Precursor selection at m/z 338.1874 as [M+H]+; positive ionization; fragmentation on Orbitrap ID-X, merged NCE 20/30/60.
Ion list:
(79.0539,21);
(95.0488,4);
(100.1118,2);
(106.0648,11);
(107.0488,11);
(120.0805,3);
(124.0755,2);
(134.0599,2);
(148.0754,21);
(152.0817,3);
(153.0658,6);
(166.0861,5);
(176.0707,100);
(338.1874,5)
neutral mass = 337.1790
formula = C20H23N3O2
smiles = CC(=O)Nc1cc(C(=O)N2CCN(c3ccccc3)CC2)ccc1C
